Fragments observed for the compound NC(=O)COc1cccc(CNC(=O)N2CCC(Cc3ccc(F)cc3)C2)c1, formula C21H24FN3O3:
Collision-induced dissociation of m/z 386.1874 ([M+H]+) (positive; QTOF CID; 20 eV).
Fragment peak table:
peak_mz  intensity  ion
109.0452  2  C7H6F+
163.0926  6  C11H12F+
164.0718  27
178.1032  3  C11H13FN+
180.1190  77  C11H15FN+
206.0981  36  C12H13FNO+
221.1090  3  C12H14FN2O+
343.1823  5  C20H24FN2O2+
386.1887  100  C21H25FN3O3+
